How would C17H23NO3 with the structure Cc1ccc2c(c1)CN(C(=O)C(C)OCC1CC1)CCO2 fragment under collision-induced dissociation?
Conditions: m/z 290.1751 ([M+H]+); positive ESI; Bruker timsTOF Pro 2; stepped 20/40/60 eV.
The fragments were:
[72.0457,2] <C3H6NO+>
[81.0712,2] <C6H9+>
[91.0552,3] <C7H7+>
[98.0612,7] <C5H8NO+>
[105.0708,3] <C8H9+>
[116.0715,100] <C5H10NO2+>
[119.0861,3] <C9H11+>
[121.0656,5] <C8H9O+>
[147.0810,3] <C10H11O+>
[162.0925,5] <C10H12NO+>
[164.1080,15] <C10H14NO+>
[170.1183,38] <C9H16NO2+>
[176.1083,3] <C11H14NO+>
[190.1236,6] <C12H16NO+>
[218.1547,4] <C14H20NO+>
[236.1287,56] <C13H18NO3+>
[248.1286,3] <C14H18NO3+>
[290.1761,9] <C17H24NO3+>
CCS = 166.9
